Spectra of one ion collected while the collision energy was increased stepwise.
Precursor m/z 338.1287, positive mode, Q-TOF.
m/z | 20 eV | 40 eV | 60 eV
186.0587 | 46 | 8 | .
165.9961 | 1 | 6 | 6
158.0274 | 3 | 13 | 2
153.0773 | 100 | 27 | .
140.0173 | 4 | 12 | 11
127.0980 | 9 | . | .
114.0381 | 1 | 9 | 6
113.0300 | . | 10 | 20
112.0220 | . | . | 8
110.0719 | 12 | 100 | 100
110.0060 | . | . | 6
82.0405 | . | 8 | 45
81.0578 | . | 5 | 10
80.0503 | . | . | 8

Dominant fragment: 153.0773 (C6H9N4O+) at low energy, 110.0719 (C5H8N3+) at high energy.
{"adduct": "[M+H]+", "fragments": "186.0587 C8H12NO2S+, 158.0274 C6H8NO2S+, 153.0773 C6H9N4O+, 140.0173 C6H6NOS+, 113.0300 C5H7NS+, 110.0719 C5H8N3+, 82.0405 C3H4N3+", "formula": "C14H19N5O3S", "smiles": "CCOC(=O)c1sc(NC(=O)NCCCc2nc[nH]n2)cc1C"}
